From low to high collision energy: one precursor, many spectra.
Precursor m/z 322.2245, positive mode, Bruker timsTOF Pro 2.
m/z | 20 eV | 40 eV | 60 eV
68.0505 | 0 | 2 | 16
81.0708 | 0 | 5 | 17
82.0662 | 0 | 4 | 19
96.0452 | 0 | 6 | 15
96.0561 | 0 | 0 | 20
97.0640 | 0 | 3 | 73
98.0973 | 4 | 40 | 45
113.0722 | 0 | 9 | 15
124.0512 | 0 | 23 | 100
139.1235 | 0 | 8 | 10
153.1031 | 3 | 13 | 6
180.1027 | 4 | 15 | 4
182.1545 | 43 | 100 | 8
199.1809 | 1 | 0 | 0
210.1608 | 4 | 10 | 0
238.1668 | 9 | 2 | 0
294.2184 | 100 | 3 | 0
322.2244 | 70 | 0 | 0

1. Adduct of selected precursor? [M+H]+
2. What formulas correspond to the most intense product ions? 182.1545 C11H20NO+; 180.1027 C10H14NO2+; 153.1031 C8H13N2O+; 124.0512 C5H6N3O+; 98.0973 C6H12N+; 97.0640 C6H9O+; 96.0561 C4H6N3+; 96.0452 C5H6NO+
3. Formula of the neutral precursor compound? C16H27N5O2
4. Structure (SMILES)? CC1CN(C(=O)C(C)(C)C)CC(C)N1C(=O)Cc1cnnn1C
